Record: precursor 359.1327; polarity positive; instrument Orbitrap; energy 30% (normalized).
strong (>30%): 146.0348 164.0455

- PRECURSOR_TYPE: [M+H]+
- Anyone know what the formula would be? C18H16F2N4O2
- Fragmentation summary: 146.0348 C7H4N3O+
- Propose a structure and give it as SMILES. O=C(c1cnn2cccnc12)N1CCC(Oc2ccc(F)cc2F)CC1
